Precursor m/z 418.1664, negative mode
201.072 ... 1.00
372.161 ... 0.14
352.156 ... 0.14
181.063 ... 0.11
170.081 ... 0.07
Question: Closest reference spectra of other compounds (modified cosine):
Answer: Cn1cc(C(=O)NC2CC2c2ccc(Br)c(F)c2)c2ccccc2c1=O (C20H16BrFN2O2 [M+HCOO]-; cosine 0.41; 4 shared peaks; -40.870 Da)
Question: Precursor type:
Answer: [M+HCOO]-
Question: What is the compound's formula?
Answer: C21H24FNO4
Question: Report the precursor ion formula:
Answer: C22H25FNO6-
Question: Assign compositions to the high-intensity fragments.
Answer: 372.161 C21H23FNO4-, 201.072 C13H10FO-, 170.081 C8H12NO3-
Question: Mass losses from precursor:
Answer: CH2O2 (formic acid from the adduct) to 372.161
Question: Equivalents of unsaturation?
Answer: 10
Question: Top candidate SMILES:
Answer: C1COCCC1C(O)CNC(=O)c1ccc(-c2ccc(OC)cc2)cc1F
Question: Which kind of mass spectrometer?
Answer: Bruker timsTOF Pro 2
Question: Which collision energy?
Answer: 40 eV
Question: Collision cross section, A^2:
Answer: 219.4
